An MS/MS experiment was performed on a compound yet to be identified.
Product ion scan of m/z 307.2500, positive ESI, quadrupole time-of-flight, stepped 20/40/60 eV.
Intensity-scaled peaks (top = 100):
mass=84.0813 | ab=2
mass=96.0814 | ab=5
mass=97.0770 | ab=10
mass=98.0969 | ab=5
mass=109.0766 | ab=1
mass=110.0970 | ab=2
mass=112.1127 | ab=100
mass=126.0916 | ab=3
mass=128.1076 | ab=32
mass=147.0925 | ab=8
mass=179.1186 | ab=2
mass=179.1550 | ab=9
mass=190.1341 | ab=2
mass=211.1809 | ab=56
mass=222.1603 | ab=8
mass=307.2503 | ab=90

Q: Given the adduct [M+H]+, what is the neutral mass? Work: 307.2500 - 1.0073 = 306.2427 Da.
Of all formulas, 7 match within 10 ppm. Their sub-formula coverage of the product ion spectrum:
C14H31FN4O2 -1.2 ppm, 57%
C17H30N4O +2.5 ppm, 100%
C10H27FN10 +7.5 ppm, 81%
Preferred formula C17H30N4O -- +2.5 ppm, RDBE 5, strongest fragment support.
Explained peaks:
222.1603 C12H20N3O+, loss of piperidine (C5H11N)
211.1809 C12H23N2O+, loss of C5H8N2
179.1550 C11H19N2+, loss of C6H12N2O
147.0925 C9H11N2+, loss of C8H20N2O
128.1076 C7H14NO+, loss of C10H17N3
112.1127 C7H14N+, loss of C10H17N3O
98.0969 C6H12N+, loss of C11H19N3O
97.0770 C5H9N2+, loss of C12H22N2O
96.0814 C6H10N+, loss of C11H21N3O
Rough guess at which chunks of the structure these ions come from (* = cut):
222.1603 *CCN1CC(OC)CC1c1nc(C)c(C)[nH]1
211.1809 *C1CC(OC)CN1CCN1CCCCC1
179.1550 *C1CC(*)N(CCN2CCCCC2)C1
128.1076 *CCN1CC(OC)CC1*
Conclusion: 1-{2-[(2S,4R)-2-(4,5-dimethyl-1H-imidazol-2-yl)-4-methoxypyrrolidin-1-yl]ethyl}piperidine, C17H30N4O, COC1CC(c2nc(C)c(C)[nH]2)N(CCN2CCCCC2)C1.
